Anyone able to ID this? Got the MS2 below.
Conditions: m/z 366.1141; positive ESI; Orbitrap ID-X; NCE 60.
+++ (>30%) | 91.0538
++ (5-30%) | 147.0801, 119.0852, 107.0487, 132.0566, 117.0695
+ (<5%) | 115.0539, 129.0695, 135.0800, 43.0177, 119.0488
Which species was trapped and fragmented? [M+H-H2O]+. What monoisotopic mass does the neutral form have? 383.1191. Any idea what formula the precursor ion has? C21H20NO3S+. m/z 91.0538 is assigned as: C7H7+. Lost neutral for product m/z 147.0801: C11H9NO2S. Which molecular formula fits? C21H21NO4S. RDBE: 12. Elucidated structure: C(=O)(NCC(O)(c1ccsc1)c1ccco1)C1(c2ccccc2OC)CC1.
